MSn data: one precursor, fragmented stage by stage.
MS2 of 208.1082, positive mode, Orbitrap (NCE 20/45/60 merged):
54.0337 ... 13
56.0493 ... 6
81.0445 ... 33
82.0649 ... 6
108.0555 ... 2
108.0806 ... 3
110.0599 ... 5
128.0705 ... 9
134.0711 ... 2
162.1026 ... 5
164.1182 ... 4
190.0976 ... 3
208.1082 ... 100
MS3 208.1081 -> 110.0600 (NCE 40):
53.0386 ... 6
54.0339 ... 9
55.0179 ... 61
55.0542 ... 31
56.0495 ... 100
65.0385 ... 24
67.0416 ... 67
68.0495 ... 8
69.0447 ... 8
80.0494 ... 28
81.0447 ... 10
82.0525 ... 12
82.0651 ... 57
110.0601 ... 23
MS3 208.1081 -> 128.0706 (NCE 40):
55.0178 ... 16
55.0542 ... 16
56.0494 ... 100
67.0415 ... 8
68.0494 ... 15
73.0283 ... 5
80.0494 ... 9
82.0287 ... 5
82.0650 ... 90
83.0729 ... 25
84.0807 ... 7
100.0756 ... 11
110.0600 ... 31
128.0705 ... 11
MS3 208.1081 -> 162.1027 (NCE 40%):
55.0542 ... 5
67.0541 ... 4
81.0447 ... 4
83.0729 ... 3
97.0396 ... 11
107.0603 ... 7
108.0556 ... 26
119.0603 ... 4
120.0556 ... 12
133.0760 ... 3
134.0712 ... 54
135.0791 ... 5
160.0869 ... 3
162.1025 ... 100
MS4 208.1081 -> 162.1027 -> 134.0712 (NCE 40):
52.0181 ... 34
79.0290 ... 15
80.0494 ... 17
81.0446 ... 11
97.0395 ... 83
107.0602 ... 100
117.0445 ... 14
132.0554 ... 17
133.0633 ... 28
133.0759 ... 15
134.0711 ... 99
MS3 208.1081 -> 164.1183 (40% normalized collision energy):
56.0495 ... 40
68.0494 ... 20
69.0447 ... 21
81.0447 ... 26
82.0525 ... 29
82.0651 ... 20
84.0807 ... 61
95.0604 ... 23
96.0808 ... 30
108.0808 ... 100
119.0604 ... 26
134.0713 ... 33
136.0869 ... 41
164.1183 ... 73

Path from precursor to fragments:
C10H14N3O2+ -(C4H6N2O)-> C6H8NO+
C10H14N3O2+ -(C4H4N2)-> C6H10NO2+
C10H14N3O2+ -(CH2O2)-> C9H12N3+ -(C2H4)-> C7H8N3+
C10H14N3O2+ -(CO2)-> C9H14N3+
{"adduct": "[M+H]+", "formula": "C10H13N3O2", "smiles": "O=C(O)C1CCCN(c2cnccn2)C1"}
